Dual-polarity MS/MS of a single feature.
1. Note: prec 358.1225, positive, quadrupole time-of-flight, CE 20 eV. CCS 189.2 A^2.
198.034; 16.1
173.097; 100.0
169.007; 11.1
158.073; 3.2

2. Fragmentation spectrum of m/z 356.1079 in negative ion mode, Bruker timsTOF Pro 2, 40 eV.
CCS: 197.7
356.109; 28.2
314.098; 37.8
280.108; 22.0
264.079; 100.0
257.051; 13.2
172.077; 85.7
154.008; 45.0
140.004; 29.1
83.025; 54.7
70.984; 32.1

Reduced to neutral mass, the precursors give 357.1152 from 358.1225 as [M+H]+, 357.1152 from 356.1079 as [M-H]-.
{"formula": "C18H19N3O3S", "fragments": "from the [M+H]+ precursor, 173.097 C12H13O+; 169.007 C6H5N2O2S+", "smiles": "COc1ccc(C2=CCN(C(=O)c3csc(NC(C)=O)n3)CC2)cc1"}
